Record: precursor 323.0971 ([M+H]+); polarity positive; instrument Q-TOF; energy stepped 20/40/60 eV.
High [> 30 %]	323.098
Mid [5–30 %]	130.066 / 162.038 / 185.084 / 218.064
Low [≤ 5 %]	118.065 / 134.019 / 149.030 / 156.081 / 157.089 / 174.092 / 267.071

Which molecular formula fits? C17H14N4OS. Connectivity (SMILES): c1cc(N2CCCC2=O)ccc1-c1csc(-c2cnccn2)n1.
